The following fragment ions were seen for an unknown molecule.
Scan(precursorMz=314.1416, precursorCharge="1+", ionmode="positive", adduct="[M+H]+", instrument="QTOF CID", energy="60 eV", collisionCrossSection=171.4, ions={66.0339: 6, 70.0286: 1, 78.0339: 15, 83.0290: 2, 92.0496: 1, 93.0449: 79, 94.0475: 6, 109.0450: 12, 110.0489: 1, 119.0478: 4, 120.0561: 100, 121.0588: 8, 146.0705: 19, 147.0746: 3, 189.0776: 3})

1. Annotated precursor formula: C16H17FN5O+
2. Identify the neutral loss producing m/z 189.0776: C7H8FN
3. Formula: C16H16FN5O
4. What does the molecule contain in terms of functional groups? urea; benzene ring; pyridine; aryl fluoride
5. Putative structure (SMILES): CC(NC(=O)NCc1ccc(F)cc1)c1nnc2ccccn12
6. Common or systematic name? 1-[(4-fluorophenyl)methyl]-3-(1-{[1,2,4]triazolo[4,3-a]pyridin-3-yl}ethyl)urea
